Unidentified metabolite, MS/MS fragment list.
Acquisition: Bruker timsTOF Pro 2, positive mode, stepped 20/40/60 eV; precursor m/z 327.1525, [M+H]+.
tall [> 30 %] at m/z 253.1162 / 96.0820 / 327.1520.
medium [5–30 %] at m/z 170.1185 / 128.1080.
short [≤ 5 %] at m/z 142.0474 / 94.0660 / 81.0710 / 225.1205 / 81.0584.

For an [M+H]+ ion, the uncharged species has mass 327.1525 - 1.0073 = 326.1452 Da.
Mass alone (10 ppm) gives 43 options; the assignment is C16H20F2N2O3, error +3.1 ppm, RDBE 7.
Here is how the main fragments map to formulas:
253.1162 C13H15F2N2O+, loss of C3H6O2
170.1185 C9H16NO2+, loss of C7H5F2NO
142.0474 C7H6F2N+, loss of C9H15NO3
128.1080 C7H14NO+, loss of C9H7F2NO2
96.0820 C6H10N+, loss of C10H11F2NO3
Substructures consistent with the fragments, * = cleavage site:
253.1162 *C1CCCCN1CC(=O)Nc1cc(F)ccc1F
170.1185 *CN1CCCCC1CC(=O)OC
The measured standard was methyl 2-(1-{[(2,5-difluorophenyl)carbamoyl]methyl}piperidin-2-yl)acetate (C16H20F2N2O3), SMILES COC(=O)CC1CCCCN1CC(=O)Nc1cc(F)ccc1F.
Configuration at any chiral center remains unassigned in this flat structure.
